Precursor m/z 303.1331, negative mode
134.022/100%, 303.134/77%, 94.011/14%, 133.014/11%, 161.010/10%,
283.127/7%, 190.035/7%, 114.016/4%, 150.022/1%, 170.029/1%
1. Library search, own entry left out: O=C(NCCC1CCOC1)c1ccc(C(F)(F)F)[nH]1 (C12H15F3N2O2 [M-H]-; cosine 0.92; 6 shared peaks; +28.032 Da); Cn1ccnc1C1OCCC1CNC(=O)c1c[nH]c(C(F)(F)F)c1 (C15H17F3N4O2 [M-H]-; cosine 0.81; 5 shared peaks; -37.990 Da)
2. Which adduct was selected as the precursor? [M-H]-
3. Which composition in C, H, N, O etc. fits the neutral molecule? C14H19F3N2O2
4. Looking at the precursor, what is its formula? C14H18F3N2O2-
5. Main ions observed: 283.127 C14H17F2N2O2-; 161.010 C6H2F3NO-; 134.022 C5H3F3N-; 133.014 C5H2F3N-; 114.016 C5H2F2N-
6. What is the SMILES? CCC1(CNC(=O)c2ccc(C(F)(F)F)[nH]2)CCOCC1
7. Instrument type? Bruker timsTOF Pro 2
8. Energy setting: 40 eV
9. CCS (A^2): 169.2
